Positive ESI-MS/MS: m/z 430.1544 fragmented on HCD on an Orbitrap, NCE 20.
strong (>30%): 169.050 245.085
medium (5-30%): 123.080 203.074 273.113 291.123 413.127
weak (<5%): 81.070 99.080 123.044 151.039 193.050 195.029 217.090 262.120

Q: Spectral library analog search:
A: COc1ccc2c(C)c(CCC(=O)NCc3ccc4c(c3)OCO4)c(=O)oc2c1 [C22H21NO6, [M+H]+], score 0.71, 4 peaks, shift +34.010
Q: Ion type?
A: [M+NH4]+
Q: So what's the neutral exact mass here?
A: 412.1192
Q: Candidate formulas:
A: C10H24ClF2N6O5P (+0.8 ppm), C19H24O8S (+3.4 ppm), C12H24F4N4O3S2 (-4.9 ppm); 102 CHNOPSFCl formulas within 5 ppm
Q: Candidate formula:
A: C19H24O8S
Q: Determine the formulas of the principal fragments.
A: 413.127 C19H25O8S+, 291.123 C16H19O5+, 273.113 C16H17O4+
Q: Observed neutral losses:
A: H3N (ammonia from the adduct) to 413.127
Q: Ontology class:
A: Phenylpropanoids and polyketides > Macrolides and analogues
Q: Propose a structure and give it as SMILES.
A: CC1CCCC(SCC(O)C(=O)O)CC(=O)c2c(O)cc(O)cc2CC(=O)O1
Q: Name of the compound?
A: Sumalarin C
